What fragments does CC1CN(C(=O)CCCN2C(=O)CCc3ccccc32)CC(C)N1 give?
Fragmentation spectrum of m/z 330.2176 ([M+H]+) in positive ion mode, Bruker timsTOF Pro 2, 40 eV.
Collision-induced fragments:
132.0813/335  148.0762/198  160.0764/394  170.0969/360  174.0919/217  183.1500/483  188.1075/999  216.1026/933
